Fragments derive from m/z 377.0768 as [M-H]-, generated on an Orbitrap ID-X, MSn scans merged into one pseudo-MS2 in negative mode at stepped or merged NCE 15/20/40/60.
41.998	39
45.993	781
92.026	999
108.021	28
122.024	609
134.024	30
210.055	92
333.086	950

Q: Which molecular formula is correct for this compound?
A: C20H14N2O6
Q: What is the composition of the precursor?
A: C20H13N2O6-
Q: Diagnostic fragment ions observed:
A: 41.998 = cyanate
Q: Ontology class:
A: Anilides
Q: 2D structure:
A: O=C(Nc1ccc(Oc2ccccc2)cc1)c1cccc([N+](=O)[O-])c1C(=O)O
